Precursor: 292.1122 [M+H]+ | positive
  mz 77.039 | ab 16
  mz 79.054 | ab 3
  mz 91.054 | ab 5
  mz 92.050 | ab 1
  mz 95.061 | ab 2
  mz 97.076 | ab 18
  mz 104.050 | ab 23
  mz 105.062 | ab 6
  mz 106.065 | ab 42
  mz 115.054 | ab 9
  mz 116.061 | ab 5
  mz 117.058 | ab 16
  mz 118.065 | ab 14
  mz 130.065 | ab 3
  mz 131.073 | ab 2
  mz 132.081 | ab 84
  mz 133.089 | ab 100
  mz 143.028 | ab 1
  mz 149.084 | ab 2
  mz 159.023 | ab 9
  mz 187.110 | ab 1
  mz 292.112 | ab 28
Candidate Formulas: C9H20F3N3S2 (-0.5 ppm), C14H17N3O2S (+2.7 ppm), C13H19ClFNO3 (+4.0 ppm), C9H18ClN7S (+5.6 ppm); 35 CHNOPSFCl formulas within 10 ppm
Formula: C14H17N3O2S
Rdbe: 8
Smiles: C=CCN(c1ccccc1)S(=O)(=O)c1cn(C)c(C)n1
Name: 1,2-dimethyl-N-phenyl-N-(prop-2-en-1-yl)-1H-imidazole-4-sulfonamide
Instrument: Bruker timsTOF Pro 2
Collision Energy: 20/40/60 eV combined
Ccs: 165.3
